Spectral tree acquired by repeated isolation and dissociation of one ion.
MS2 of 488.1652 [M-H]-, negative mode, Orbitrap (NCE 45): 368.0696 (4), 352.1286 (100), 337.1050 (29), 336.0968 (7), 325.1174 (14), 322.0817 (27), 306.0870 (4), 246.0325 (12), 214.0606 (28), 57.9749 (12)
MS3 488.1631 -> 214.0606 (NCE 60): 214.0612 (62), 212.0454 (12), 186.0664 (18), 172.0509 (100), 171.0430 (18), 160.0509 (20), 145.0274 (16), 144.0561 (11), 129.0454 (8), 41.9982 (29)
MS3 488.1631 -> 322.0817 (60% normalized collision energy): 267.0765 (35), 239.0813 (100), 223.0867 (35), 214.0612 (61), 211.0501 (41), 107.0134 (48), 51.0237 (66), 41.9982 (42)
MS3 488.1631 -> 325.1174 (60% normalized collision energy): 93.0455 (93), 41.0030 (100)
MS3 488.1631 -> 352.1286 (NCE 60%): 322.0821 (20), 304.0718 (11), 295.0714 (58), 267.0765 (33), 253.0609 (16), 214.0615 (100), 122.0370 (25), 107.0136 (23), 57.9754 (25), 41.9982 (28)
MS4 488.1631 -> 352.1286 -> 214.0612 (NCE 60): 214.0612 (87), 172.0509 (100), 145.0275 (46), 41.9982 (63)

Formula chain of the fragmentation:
C27H26N3O4S- -(C16H18O2S)-> C11H8N3O2-
C27H26N3O4S- -(C10H14S)-> C17H12N3O4-
C27H26N3O4S- -(C8H8S)-> C19H18N3O4- -(C8H10O2)-> C11H8N3O2-
- What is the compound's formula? C27H27N3O4S
- Assigned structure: COc1ccc(C2C3=C(CCCC3=O)Nc3[nH]c(SCc4ccc(C)cc4)nc(=O)c32)cc1OC
